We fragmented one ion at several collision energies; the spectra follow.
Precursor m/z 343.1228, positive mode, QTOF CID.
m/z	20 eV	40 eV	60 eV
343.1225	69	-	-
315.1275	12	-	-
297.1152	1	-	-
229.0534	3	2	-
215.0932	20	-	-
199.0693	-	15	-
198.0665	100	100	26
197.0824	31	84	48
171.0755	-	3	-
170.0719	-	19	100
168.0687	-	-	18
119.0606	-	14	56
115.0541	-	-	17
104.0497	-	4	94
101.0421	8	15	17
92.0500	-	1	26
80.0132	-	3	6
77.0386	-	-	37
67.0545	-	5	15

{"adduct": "[M+H]+", "formula": "C17H18N4O2S", "name": "2-({3-phenyl-[1,2,4]triazolo[4,3-b]pyridazin-6-yl}sulfanyl)hexanoic acid", "smiles": "CCCCC(Sc1ccc2nnc(-c3ccccc3)n2n1)C(=O)O"}
